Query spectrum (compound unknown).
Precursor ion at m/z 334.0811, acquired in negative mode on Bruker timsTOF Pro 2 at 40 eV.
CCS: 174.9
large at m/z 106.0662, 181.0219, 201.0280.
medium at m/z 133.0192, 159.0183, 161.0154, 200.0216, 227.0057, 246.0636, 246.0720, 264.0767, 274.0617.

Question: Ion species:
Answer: [M-H]-
Question: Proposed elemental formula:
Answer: C16H12F3N3O2
Question: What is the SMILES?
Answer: CC(C(=O)Nc1cccc2oc(C(F)(F)F)nc12)c1cccnc1
Question: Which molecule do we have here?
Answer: 2-(pyridin-3-yl)-N-[2-(trifluoromethyl)-1,3-benzoxazol-4-yl]propanamide
